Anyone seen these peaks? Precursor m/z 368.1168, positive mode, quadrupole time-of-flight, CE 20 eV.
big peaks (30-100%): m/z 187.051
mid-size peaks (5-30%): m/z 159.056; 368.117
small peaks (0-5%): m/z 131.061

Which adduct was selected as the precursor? [M+H]+
Exact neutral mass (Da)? 367.1088
Which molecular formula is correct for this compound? C20H18ClN3O2
Main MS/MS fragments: 187.051 C10H7N2O2+; 159.056 C9H7N2O+; 131.061 C8H7N2+
Give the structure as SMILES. O=C(Cn1c(=O)cnc2ccccc21)N1CCCCc2cc(Cl)ccc21
Which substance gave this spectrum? 1-[2-(7-chloro-2,3,4,5-tetrahydro-1H-1-benzazepin-1-yl)-2-oxoethyl]-1,2-dihydroquinoxalin-2-one
